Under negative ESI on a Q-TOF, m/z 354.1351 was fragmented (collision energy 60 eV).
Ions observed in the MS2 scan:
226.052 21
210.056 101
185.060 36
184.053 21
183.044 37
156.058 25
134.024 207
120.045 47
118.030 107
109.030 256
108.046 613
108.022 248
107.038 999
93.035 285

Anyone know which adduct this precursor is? [M-H]-
From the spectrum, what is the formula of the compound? C20H21NO5
Molecular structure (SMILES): CCOc1ccccc1Oc1ccccc1C(=O)N1CCC(C(=O)O)C1
What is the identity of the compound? 1-[2-(2-ethoxyphenoxy)benzoyl]pyrrolidine-3-carboxylic acid
